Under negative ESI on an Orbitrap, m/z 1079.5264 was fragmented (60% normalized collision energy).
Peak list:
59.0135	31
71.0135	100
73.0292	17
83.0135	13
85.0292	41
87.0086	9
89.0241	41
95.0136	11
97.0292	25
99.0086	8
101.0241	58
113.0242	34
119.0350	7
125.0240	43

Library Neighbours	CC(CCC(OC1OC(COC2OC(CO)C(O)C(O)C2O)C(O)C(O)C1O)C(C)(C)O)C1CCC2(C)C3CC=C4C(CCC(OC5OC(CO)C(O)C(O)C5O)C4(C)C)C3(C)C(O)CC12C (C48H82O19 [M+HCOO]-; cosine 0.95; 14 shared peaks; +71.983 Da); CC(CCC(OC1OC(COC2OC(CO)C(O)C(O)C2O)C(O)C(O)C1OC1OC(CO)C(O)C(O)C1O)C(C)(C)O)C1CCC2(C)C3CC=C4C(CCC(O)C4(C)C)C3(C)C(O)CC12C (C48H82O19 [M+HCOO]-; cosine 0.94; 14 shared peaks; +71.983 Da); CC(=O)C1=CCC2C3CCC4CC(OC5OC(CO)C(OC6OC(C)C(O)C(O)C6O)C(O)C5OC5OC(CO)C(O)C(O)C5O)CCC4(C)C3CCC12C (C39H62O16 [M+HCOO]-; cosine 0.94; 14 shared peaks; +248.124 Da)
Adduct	[M+HCOO]-
Formula	C50H82O22
Fragments	125.0240 C6H5O3-, 101.0241 C4H5O3-, 71.0135 C3H3O2-
Diagnostic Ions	113.0242 = hexuronic-acid or hexose ring fragment, 59.0135 = acetate or sugar cross-ring ion
Class	Lipids and lipid-like molecules > Steroids and steroid derivatives > Steroidal glycosides
Np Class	Terpenoids / Steroids
Smiles	CC1CCC2(OC1)OC1CC3C4CCC5CC(OC6OC(CO)C(OC7OC(COC8OCC(O)C(O)C8O)C(OC8OC(CO)C(O)C(O)C8O)C(O)C7O)C(O)C6O)CCC5(C)C4CCC3(C)C1C2C
Reported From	Asparagus filicinus
